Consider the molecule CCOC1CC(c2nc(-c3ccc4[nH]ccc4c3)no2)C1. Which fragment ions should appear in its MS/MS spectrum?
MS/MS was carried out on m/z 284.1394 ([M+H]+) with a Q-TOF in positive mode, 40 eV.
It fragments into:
184.050,17 <C10H6N3O+>; 183.090,3; 167.060,3; 165.103,76; 158.071,42 <C9H8N3+>; 157.055,3; 156.056,54 <C9H6N3+>; 143.058,7; 138.093,10; 123.054,4 <C6H7N2O+>; 117.059,3 <C8H7N+>; 116.050,51 <C8H6N+>; 104.049,6; 99.044,100; 94.065,25; 89.039,4; 85.065,12 <C5H9O+>; 81.034,13 <C5H5O+>; 71.049,22 <C4H7O+>; 67.054,19 <C5H7+>
Collision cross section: 165.0
